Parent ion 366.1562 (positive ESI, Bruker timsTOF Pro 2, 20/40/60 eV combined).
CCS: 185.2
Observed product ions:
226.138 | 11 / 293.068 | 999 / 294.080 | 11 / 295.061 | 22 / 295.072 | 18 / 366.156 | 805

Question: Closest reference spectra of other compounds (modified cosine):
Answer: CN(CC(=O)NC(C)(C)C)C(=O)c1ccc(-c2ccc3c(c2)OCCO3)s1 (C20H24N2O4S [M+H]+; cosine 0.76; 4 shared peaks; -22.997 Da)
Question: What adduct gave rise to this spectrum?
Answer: [M+Na]+
Question: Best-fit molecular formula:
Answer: C14H25N5O3S
Question: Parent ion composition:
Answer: C14H25N5NaO3S+
Question: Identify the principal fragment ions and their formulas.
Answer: 293.068 C10H14N4NaO3S+
Question: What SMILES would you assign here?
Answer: CCN(CC)S(=O)(=O)NC1CCCN(c2ccnn2CC)C1=O
